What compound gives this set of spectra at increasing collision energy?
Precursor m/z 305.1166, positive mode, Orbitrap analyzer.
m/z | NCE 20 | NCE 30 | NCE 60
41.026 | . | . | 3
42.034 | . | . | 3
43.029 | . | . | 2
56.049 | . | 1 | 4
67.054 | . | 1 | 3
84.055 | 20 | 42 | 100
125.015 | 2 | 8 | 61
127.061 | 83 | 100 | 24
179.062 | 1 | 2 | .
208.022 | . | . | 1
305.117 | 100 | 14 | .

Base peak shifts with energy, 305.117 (C15H18ClN4O+) first, then 84.055 (C3H6N3+) at the top of the ramp.
Adduct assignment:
[M+H]+
Major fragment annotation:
127.061 C4H7N4O+, 125.015 C7H6Cl+, 84.055 C3H6N3+
Proposed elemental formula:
C15H17ClN4O
2D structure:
Cn1nncc1C(=O)NC(c1ccc(Cl)cc1)C1CCC1
